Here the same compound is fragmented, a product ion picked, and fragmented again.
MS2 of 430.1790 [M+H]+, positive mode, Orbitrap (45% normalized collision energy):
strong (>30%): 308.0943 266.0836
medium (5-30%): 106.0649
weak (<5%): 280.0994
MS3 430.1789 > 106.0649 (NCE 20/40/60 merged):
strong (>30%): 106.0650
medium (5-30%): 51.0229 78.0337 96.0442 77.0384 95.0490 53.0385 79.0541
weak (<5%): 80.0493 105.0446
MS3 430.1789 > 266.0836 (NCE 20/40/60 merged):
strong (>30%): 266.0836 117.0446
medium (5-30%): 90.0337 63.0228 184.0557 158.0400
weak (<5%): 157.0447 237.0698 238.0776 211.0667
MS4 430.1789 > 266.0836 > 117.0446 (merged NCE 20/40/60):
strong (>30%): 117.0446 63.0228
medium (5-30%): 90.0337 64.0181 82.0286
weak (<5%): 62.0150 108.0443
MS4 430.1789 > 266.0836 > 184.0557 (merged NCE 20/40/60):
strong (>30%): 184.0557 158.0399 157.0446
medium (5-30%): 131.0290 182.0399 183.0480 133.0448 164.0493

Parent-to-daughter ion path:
C23H21FN7O+ -(C16H13FN6O)-> C7H8N+
C23H21FN7O+ -(C9H12N2O)-> C14H9FN5+
What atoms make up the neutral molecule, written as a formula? C23H20FN7O. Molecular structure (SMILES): O=C(CCc1nnc2c3cc(-c4ccc(F)cc4)nn3ccn12)NCCc1cccnc1. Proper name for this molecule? 3-[9-(4-FLUOROPHENYL)PYRAZOLO[1,5-A][1,2,4]TRIAZOLO[3,4-C]PYRAZIN-3-YL]-N-[2-(3-PYRIDINYL)ETHYL]PROPANAMIDE.
